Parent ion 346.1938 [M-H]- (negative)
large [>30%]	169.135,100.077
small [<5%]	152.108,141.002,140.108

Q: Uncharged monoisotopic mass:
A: 347.2009
Q: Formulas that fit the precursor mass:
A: C11H28ClF2N7O (-0.3 ppm), C19H26FN3O2 (+0.5 ppm), C16H27F2N3O3 (-2.8 ppm), C14H27ClFN7 (+3.0 ppm), C14H24F3N7 (-9.9 ppm); 26 CHNOPSFCl formulas within 10 ppm
Q: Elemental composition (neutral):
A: C19H26FN3O2
Q: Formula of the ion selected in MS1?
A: C19H25FN3O2-
Q: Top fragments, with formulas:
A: 169.135 C9H17N2O-, 100.077 C5H10NO-
Q: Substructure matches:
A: amide; urea; benzene ring; piperidine; aryl fluoride
Q: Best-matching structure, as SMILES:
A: Fc1ccc2c(c1)CCC2NC(=O)N1CCCC(C(=O)NCCC)C1
Q: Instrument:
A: Bruker timsTOF Pro 2
Q: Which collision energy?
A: 40 eV
Q: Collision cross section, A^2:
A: 183.3
